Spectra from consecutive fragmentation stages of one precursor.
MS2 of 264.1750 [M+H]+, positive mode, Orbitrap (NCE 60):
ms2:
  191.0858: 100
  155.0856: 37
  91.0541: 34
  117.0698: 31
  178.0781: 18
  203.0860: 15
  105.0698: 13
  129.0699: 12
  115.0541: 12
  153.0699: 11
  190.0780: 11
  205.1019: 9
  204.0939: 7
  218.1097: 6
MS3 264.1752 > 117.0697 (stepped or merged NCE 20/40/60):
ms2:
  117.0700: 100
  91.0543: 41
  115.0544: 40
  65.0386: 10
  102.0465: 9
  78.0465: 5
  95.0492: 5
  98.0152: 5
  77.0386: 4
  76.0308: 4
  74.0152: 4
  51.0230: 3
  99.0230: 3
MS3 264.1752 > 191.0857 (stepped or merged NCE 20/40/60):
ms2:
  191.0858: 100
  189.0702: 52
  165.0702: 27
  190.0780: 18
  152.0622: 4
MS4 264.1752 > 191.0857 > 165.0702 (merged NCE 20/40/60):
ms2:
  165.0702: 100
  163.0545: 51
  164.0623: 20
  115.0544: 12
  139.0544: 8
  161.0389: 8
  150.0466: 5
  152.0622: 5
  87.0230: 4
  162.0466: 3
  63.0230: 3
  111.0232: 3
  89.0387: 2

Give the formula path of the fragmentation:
C19H22N+ -(C10H13N)-> C9H9+
C19H22N+ -(C4H11N)-> C15H11+ -(C2H2)-> C13H9+
What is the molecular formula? C19H21N. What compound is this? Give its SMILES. CNCCCC1c2ccccc2C=Cc2ccccc21. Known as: protriptyline.
